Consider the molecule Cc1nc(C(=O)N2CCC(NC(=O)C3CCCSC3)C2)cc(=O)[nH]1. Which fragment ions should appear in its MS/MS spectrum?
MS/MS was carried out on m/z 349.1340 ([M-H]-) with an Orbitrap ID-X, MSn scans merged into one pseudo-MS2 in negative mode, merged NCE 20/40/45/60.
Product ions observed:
<x>40.019 41.003 41.998 65.998 67.006 68.014 101.043 108.033 109.041 110.061 166.062 204.078 221.104 315.146 349.134</x>
<i>8 5 9 3 9 7 4 14 55 4 4 39 100 48 19</i>
